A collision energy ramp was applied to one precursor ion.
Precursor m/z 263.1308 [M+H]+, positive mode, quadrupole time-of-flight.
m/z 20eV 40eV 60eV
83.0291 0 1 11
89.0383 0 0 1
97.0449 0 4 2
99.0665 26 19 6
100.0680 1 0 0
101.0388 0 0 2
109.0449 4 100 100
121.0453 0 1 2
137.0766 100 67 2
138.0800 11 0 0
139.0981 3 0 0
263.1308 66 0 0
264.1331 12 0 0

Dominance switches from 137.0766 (C9H10F+) to 109.0449 (C7H6F+) across the collision energy range.
FRAGMENTS	137.0766 C9H10F+, 109.0449 C7H6F+, 99.0665 C3H7N4+
FORMULA	C13H15FN4O
SMILES	Cn1cnnc1NC(=O)C(C)(C)c1ccc(F)cc1
